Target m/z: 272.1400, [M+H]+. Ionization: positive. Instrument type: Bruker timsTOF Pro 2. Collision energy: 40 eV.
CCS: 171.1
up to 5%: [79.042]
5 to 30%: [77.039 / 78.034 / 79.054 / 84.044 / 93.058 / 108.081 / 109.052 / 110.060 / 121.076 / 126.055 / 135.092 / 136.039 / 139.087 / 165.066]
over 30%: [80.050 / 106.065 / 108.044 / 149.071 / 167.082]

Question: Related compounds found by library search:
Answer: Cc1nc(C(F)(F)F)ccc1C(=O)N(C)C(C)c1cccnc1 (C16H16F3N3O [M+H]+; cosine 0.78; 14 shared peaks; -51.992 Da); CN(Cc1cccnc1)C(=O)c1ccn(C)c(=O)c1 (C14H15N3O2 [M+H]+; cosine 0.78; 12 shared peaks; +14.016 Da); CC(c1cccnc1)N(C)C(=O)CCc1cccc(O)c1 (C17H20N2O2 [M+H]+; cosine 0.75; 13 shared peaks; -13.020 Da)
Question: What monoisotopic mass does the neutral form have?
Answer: 271.1321
Question: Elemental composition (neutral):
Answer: C15H17N3O2
Question: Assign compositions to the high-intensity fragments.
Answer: 167.082 C8H11N2O2+, 149.071 C8H9N2O+, 108.044 C6H6NO+, 106.065 C7H8N+, 80.050 C5H6N+
Question: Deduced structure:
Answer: CC(c1cccnc1)N(C)C(=O)c1ccn(C)c(=O)c1
